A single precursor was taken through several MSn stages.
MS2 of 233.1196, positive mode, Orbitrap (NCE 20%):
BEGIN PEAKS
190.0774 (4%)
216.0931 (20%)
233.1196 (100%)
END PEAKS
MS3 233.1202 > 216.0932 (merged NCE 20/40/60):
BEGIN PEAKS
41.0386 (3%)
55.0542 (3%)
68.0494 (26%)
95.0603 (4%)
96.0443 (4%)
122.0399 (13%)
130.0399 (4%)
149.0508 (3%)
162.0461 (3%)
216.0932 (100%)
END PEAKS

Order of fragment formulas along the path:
C12H14FN4+ -(H3N)-> C12H11FN3+
Which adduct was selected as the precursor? [M+H]+. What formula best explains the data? C12H13FN4. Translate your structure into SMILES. NC1CCc2nnc(-c3ccccc3F)n2C1.
